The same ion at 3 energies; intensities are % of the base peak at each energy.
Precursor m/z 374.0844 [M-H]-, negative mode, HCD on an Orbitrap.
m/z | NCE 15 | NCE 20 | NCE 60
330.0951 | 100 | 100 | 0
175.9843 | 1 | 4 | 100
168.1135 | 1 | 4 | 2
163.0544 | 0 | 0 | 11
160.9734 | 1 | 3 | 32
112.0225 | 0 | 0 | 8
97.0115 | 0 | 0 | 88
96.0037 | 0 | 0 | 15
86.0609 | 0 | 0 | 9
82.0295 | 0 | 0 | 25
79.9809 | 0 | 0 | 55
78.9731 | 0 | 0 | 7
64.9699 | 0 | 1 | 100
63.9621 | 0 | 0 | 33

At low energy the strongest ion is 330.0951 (C13H20N3O3S2-), but at high energy 175.9843 (C5H6NO2S2-) outgrows it.
- MolecularFormula: C14H21N3O5S2
- Best-matching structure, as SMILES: CCNC(=O)CN1CCN(S(=O)(=O)c2cc(C(=O)O)sc2C)CC1
